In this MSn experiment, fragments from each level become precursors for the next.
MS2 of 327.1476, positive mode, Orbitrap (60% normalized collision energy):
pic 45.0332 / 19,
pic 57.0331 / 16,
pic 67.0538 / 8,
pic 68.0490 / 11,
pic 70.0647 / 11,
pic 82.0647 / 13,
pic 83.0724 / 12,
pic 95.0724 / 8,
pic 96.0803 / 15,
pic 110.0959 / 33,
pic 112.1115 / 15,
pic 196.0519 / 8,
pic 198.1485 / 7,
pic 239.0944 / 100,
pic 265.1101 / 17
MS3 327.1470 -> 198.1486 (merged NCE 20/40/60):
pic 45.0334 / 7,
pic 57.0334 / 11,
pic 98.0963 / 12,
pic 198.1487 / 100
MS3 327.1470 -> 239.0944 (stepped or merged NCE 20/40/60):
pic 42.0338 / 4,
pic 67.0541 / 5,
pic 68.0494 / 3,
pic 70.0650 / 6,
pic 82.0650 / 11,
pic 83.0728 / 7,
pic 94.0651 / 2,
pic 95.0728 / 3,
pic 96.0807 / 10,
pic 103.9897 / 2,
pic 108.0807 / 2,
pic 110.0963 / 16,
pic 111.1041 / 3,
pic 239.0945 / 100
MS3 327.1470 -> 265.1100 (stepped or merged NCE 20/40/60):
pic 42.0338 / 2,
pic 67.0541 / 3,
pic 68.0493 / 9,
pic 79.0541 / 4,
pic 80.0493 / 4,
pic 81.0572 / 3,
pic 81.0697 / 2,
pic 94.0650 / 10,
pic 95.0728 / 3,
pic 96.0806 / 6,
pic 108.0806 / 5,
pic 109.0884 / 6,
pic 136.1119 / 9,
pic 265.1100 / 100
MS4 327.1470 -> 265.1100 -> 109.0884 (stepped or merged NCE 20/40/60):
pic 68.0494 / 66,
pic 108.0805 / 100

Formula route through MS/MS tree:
C16H24ClN2O3+ -(C5H4ClNO)-> C11H20NO2+
C16H24ClN2O3+ -(C4H8O2)-> C12H16ClN2O+
C16H24ClN2O3+ -(C2H6O2)-> C14H18ClN2O+ -(C7H7ClNO)-> C7H11N+
1. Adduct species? [M+H]+
2. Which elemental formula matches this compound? C16H23ClN2O3
3. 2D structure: Clc1cnccc1OCC1CCN(CC2COCCO2)CC1
